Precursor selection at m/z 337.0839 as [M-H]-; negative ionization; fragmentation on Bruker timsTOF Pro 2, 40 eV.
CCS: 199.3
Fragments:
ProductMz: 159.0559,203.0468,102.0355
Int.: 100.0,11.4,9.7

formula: C18H14N2O5
smiles: Cc1nnc(-c2ccc(C(=O)OCc3ccc(C(=O)O)cc3)cc2)o1
